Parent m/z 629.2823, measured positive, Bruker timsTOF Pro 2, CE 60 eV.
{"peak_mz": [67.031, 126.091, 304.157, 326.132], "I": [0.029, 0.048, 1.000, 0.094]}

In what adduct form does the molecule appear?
[2M+Na]+
What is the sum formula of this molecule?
C17H21NO4
Q: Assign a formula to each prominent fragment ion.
126.091 C7H12NO+
What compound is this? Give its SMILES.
O=C(C1CCOC1)N1CCC(C(=O)O)(c2ccccc2)CC1
Best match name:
1-(oxolane-3-carbonyl)-4-phenylpiperidine-4-carboxylic acid
